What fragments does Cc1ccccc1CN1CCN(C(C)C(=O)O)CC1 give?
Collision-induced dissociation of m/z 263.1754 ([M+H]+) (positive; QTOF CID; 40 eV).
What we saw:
TALL [30-100%]: [105.071 [C8H9+]]
MEDIUM [5-30%]: [77.040 [C6H5+], 79.055 [C6H7+], 84.069 [C4H8N2+], 103.055 [C8H7+]]
SHORT [0-5%]: [83.061 [C4H7N2+]]
